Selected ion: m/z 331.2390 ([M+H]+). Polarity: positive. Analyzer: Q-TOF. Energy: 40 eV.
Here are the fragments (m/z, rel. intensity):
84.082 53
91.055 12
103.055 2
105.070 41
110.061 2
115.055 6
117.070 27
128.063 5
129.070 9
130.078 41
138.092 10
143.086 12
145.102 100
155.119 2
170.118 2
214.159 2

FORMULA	C20H30N2O2
SMILES	COCCC(=O)N1CCC(NC2CC(c3cccc(C)c3)C2)CC1
